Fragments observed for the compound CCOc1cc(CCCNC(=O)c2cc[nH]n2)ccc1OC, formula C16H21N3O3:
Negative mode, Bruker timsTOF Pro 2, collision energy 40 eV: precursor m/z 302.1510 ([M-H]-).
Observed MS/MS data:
Peak m/z: 302.155; 206.082; 191.059; 163.076; 135.045; 134.037; 123.041; 121.030; 119.050; 110.036; 67.030
relative abundance: 3.3; 7.2; 30.8; 13.7; 100.0; 46.3; 3.5; 30.2; 5.3; 15.5; 11.6
label: -; C11H12NO3-; -; C10H11O2-; C8H7O2-; -; -; C7H5O2-; C8H7O-; C4H4N3O-; C3H3N2-
Ion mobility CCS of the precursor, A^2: 172.1
